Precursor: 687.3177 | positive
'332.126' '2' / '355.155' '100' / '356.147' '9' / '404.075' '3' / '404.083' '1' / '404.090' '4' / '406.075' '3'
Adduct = [2M+Na]+
Formula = C17H21FN4O2
Instrument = Bruker timsTOF Pro 2
Collision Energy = 40 eV
Ccs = 257.2
